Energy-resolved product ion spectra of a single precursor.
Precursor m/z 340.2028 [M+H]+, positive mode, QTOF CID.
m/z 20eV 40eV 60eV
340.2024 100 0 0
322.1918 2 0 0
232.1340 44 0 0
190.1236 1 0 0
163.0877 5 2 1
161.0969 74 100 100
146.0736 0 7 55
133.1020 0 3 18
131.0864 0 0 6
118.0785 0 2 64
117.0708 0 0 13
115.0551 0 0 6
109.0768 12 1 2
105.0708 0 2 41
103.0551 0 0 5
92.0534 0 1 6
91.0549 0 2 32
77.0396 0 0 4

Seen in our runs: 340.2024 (C20H26N3O2+) tops the low-energy scan, 161.0969 (C11H13O+) tops the high-energy scan.
Write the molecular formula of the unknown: C20H25N3O2. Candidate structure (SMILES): CC(C)(C)c1ccc(C(=O)NCCC(=O)NCc2ccncc2)cc1.
